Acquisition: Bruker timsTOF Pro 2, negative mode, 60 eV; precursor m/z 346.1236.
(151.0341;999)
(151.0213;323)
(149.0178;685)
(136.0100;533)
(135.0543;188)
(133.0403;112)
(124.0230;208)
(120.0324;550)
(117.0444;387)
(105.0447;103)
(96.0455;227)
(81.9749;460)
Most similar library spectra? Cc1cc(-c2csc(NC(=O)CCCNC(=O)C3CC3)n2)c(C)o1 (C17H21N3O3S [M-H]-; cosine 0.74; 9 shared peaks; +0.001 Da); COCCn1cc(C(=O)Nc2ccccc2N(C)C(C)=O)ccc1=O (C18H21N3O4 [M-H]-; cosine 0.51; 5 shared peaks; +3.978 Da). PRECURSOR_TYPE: [M-H]-. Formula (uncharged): C17H21N3O3S. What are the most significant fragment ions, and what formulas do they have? 151.0341 C7H7N2S-; 149.0178 C7H5N2S-; 136.0100 C6H4N2S-; 120.0324 C6H4N2O-; 81.9749 C3NS-. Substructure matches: amide; furan; thiazole. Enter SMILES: o1c(C)cc(-c2csc(NC(=O)C(C)NC(=O)C3CCC3)n2)c1C.
